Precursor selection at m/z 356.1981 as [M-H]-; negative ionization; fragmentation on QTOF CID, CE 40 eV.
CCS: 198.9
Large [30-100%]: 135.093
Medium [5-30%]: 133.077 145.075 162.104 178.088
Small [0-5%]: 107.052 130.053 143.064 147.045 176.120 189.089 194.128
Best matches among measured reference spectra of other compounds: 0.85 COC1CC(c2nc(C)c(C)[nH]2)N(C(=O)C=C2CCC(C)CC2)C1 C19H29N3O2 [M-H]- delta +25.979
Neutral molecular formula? C20H27N3O3
Formula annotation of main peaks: 178.088 C10H12NO2-, 162.104 C9H12N3-, 145.075 C9H9N2-, 135.093 C8H11N2-, 133.077 C8H9N2-
From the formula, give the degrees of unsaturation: 9
Putative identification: 1-[(2S,4R)-2-(4,5-dimethyl-1H-imidazol-2-yl)-4-methoxypyrrolidin-1-yl]-3-(3-methoxyphenyl)propan-1-one
2D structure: COc1cccc(CCC(=O)N2CC(OC)CC2c2nc(C)c(C)[nH]2)c1
